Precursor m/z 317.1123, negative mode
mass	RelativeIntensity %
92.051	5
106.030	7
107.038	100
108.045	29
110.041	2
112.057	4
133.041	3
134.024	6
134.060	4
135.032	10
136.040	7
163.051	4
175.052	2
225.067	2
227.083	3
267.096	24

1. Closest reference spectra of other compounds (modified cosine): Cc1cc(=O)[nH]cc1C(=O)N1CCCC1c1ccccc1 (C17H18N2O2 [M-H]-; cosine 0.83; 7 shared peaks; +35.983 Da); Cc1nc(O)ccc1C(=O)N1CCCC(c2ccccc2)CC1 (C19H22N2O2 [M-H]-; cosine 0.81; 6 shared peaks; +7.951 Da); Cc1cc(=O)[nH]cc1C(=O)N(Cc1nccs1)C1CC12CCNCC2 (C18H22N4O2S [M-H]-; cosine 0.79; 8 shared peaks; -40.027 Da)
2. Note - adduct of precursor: [M-H]-
3. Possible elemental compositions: C14H17F3N2O3 (+1.4 ppm), C13H22ClF3O3 (-4.3 ppm), C13H19FN2O6 (-9.9 ppm), C9H15F5N6O (-10.0 ppm); 57 CHNOPSFCl formulas within 10 ppm
4. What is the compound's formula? C14H17F3N2O3
5. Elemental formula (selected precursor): C14H16F3N2O3-
6. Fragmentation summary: 163.051 C8H7N2O2-; 136.040 C7H6NO2-; 135.032 C7H5NO2-; 134.024 C7H4NO2-; 108.045 C6H6NO-; 107.038 C6H5NO-; 106.030 C6H4NO-; 92.051 C6H6N-
7. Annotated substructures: amide; alcohol; pyridine; piperidine; trifluoromethyl
8. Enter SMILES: Cc1cc(=O)[nH]cc1C(=O)N1CCC(CO)(C(F)(F)F)CC1
9. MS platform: Bruker timsTOF Pro 2
10. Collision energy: 60 eV
11. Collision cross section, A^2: 172.1
